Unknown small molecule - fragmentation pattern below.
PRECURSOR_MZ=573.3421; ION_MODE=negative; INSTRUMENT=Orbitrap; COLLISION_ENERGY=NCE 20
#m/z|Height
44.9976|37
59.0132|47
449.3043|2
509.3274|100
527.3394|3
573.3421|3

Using [M+HCOO]-, the arithmetic 573.3421 - 44.9982 gives 528.3439 Da for M.
Candidates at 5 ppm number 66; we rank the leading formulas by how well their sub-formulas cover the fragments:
C31H43F3N4 -0.2 ppm, 56%
C26H49N4O5P -0.3 ppm, 56%
C32H48O6 -2.3 ppm, 56%
Fragment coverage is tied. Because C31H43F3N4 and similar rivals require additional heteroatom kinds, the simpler C32H48O6 is chosen (-2.3 ppm; RDBE 9).
Identify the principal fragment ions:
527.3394 C32H47O6-, loss of formic acid from the adduct (CH2O2)
509.3274 C32H45O5-, loss of CH4O3
59.0132 C2H3O2-, loss of C31H46O6; acetate or sugar cross-ring ion
44.9976 CHO2-, loss of C32H48O6
Rough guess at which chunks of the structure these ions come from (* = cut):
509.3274 *C1CC2=C(C(C)CC(OC(C)=O)C3OC3(C)C)C(=O)CC2(C)C2(C)CCC3C(C)(C)C(=O)CCC3(C)C12
59.0132 *OC(C)=O
Chemical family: Prenol lipids
Confirmed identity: Alisol C monoacetate, C32H48O6, CC(=O)OC(CC(C)C1=C2CC(O)C3C4(C)CCC(=O)C(C)(C)C4CCC3(C)C2(C)CC1=O)C1OC1(C)C
